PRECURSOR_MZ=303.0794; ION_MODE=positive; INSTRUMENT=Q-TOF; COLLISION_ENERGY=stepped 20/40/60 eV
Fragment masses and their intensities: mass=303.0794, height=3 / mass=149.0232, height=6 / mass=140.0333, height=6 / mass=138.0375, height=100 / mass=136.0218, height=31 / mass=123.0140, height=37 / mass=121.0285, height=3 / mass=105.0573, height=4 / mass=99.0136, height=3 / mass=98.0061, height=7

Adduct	[M+H]+
Candidate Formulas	C15H14N2O3S (-1.3 ppm), C13H8F2N6O (-2.1 ppm), C10H17F2O6P (-3.2 ppm); 59 CHNOPSFCl formulas within 10 ppm
Formula	C15H14N2O3S
Precursor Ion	C15H15N2O3S+
Fragments	138.0375 C7H8NS+, 136.0218 C7H6NS+, 123.0140 C6H5NS+
Smiles	O=C(O)c1cccc(C(=O)NC(c2nccs2)C2CC2)c1
